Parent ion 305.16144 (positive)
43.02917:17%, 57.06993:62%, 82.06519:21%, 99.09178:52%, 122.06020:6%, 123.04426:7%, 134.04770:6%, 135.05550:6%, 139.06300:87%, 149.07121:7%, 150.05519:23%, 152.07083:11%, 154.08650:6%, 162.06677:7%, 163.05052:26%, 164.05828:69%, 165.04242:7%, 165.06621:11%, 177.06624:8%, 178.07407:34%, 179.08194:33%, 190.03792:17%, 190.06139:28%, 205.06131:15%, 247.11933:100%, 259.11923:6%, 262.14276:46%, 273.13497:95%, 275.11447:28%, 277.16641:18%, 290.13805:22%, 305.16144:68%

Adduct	[M+H]+
Formula	C15H20N4O3
Fragments	275.11447 C13H15N4O3+, 273.13497 C14H17N4O2+, 247.11933 C12H15N4O2+, 139.06300 C7H9NO2+, 57.06993 C4H9+
Groups	methoxy, aniline nitrogen, benzene ring
Smiles	COc1ccc(OC)c(Nc2nc(=O)c(C(C)(C)C)n[nH]2)c1
Instrument	Orbitrap ID-X
Collision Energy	NCE 45%
